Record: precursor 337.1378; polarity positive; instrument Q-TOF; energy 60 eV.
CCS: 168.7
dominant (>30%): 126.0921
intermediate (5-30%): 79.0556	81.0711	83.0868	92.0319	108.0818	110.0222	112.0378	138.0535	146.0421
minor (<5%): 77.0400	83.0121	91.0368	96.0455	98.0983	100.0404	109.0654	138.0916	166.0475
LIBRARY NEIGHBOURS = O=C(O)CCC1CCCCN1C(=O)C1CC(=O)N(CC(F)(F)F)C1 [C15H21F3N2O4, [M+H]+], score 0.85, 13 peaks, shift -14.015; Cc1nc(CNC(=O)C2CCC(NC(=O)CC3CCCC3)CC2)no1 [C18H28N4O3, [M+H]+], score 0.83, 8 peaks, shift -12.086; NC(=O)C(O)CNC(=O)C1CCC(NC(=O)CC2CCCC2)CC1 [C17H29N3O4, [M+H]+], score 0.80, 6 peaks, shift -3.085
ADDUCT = [M+H]+
NEUTRAL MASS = 336.1297
CANDIDATE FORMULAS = C18H25O2PS (-2.3 ppm), C14H19F3N2O4 (+2.5 ppm), C15H20F4N2S (+6.5 ppm), C13H22F5O2P (+8.2 ppm); 65 CHNOPSFCl formulas within 10 ppm
FORMULA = C14H19F3N2O4
FRAGMENTS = 166.0475 C6H7F3NO+, 138.0535 C5H7F3N+, 126.0921 C7H12NO+, 112.0378 C3H5F3N+, 110.0222 C3H3F3N+, 92.0319 C3H4F2N+, 83.0868 C6H11+, 81.0711 C6H9+
RDBE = 5
SMILES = O=C(O)C1CCC(NC(=O)C2CC(=O)N(CC(F)(F)F)C2)CC1
